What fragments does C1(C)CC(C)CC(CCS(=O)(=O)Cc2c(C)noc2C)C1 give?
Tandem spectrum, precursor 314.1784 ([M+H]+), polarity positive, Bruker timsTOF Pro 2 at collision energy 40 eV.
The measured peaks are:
110.060	24	C6H8NO+
96.045	8	C5H6NO+
94.066	9	C6H8N+
83.037	6	C4H5NO+
82.066	100	C5H8N+
70.042	2
68.050	8	C4H6N+
